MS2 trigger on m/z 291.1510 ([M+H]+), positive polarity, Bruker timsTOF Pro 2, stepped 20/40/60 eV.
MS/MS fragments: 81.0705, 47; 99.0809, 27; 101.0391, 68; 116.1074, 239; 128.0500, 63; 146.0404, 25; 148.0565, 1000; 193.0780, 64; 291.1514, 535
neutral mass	290.1431
precursor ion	C16H20FN2O2+
fragments	148.0565 C9H7FN+, 116.1074 C6H14NO+, 101.0391 C8H5+
formula	C16H19FN2O2
rdbe	8
groups	amide; benzene ring; indole; aryl fluoride
smiles	O=C(Cc1c[nH]c2cc(F)ccc12)NCC1CCCCO1
